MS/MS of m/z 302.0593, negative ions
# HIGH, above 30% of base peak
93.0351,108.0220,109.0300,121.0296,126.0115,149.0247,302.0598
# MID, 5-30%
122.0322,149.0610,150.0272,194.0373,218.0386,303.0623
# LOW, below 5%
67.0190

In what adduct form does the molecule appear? [M-H]-
Neutral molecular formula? C16H14ClNO3
Annotated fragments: 149.0247 C8H5O3-, 126.0115 C6H5ClN-, 121.0296 C7H5O2-, 109.0300 C6H5O2-, 93.0351 C6H5O-
Deduced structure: CC1Oc2ccccc2OC1C(=O)Nc1cccc(Cl)c1
Which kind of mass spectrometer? Bruker timsTOF Pro 2
Collision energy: stepped 20/40/60 eV
Collision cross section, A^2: 171.8
